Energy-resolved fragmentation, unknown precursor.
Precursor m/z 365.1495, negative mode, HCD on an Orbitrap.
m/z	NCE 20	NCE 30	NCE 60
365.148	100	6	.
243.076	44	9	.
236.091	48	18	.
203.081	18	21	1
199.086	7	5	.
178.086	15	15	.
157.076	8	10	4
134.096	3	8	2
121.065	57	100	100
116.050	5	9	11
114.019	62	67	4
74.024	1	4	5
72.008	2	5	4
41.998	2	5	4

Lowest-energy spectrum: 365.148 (C21H21N2O4-) on top. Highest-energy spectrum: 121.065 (C8H9O-) on top.
Adduct: [M-H]-
Fragments: 243.076 C13H11N2O3-, 236.091 C12H14NO4-, 203.081 C11H11N2O2-, 178.086 C10H12NO2-, 157.076 C10H9N2-, 121.065 C8H9O-, 116.050 C8H6N-, 114.019 C4H4NO3-
Formula: C21H22N2O4
Smiles: Cc1ccc(C)c(OCC(=O)NC(Cc2c[nH]c3ccccc23)C(=O)O)c1
